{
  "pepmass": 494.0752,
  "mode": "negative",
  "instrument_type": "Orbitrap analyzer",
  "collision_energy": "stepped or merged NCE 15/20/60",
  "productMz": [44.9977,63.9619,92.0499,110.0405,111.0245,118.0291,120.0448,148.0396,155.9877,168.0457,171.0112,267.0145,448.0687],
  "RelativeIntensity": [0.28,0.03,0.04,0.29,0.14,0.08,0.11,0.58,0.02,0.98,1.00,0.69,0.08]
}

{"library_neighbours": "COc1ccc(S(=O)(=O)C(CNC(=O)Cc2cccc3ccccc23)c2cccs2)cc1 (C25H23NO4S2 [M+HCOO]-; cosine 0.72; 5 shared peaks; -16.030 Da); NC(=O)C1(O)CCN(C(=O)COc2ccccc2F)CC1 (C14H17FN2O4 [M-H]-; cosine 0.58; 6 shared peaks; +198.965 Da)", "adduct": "[M+HCOO]-", "candidate_formulas": "C21H20FNO5S2 (+0.7 ppm), C21H18ClF2N3O2S (-1.4 ppm), C18H21F2NO6S2 (-1.9 ppm), C22H19ClF2NO3P (+2.4 ppm), C21H15ClF3N3O3 (+3.5 ppm); 163 CHNOPSFCl formulas within 5 ppm", "formula": "C21H20FNO5S2", "precursor_ion": "C22H21FNO7S2-", "smiles": "COc1ccc(S(=O)(=O)C(CNC(=O)COc2ccccc2F)c2cccs2)cc1"}
